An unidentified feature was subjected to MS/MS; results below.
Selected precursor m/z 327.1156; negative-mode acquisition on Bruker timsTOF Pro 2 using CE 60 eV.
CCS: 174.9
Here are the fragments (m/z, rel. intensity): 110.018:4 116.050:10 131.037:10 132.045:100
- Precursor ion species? [M-H]-
- Monoisotopic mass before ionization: 328.1223
- Which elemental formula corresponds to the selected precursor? C18H16FN2O3-
- Dominant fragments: 132.045 C8H6NO-; 131.037 C8H5NO-; 116.050 C8H6N-; 110.018 C6H3FO-
- Formula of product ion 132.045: C8H6NO-
- Which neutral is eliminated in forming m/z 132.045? C10H10FNO2
- Which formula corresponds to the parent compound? C18H17FN2O3
- Degree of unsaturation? 11
- Please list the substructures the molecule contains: amide, lactam, methoxy, benzene ring, aryl fluoride
- Annotation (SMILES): COc1cc(C(=O)NCCN2C(=O)Cc3ccccc32)ccc1F
